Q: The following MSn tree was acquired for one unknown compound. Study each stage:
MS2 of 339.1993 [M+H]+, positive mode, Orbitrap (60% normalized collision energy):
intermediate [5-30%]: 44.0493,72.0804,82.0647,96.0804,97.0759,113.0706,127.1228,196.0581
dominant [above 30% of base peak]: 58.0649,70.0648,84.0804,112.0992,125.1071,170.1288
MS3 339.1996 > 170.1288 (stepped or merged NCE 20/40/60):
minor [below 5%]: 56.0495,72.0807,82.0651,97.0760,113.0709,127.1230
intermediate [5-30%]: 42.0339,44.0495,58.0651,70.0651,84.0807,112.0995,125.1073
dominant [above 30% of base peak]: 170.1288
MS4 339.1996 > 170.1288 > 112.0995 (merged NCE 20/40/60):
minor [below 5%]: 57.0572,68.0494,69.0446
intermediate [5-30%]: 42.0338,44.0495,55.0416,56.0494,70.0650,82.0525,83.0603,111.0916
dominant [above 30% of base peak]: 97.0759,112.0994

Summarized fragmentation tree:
C14H26F3N4O2+ -(C6H10F3NO)-> C8H16N3O+ -(C2H4NO)-> C6H12N2+
Question: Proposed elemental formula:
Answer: C14H25F3N4O2
Question: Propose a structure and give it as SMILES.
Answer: CN1CCN(C)C(CNC(=O)N2CCC(O)(C(F)(F)F)CC2)C1
Question: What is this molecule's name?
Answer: N-[(1,4-dimethylpiperazin-2-yl)methyl]-4-hydroxy-4-(trifluoromethyl)piperidine-1-carboxamide
